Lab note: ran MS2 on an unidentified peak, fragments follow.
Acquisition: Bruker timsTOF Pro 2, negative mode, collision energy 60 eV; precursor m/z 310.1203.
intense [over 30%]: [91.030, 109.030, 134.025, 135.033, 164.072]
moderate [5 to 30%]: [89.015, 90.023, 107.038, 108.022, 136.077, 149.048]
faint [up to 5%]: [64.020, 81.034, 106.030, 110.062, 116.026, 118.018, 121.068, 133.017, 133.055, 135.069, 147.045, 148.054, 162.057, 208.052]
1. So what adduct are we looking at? [M-H]-
2. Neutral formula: C17H17N3O3
3. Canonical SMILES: CCC(NC(=O)c1ccc(C#N)[nH]1)c1ccc2c(c1)OCCO2
